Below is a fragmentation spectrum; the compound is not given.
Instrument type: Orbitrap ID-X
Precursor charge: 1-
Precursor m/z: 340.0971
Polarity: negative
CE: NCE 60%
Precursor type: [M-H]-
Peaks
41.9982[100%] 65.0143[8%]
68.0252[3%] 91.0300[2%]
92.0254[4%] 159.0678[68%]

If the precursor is [M-H]-, then M = 340.0971 + 1.0073 = 341.1044 Da.
Formula: C17H16ClN5O, +0.1 ppm, RDBE 12 (one of 37 candidates at 5 ppm).
Working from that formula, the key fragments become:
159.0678 C8H7N4-, loss of C9H8ClNO
92.0254 C4H2N3-, loss of C13H13ClN2O
65.0143 C3HN2-, loss of C14H14ClN3O
41.9982 CNO-, loss of C16H15ClN4; cyanate
Product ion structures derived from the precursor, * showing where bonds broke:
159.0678 *Nc1cc(-n2cccc2)ncn1
92.0254 *Nc1cc(*)ncn1
Taken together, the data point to C(=O)(NCCNc1cc(-n2cccc2)ncn1)c1ccccc1Cl (C17H16ClN5O).
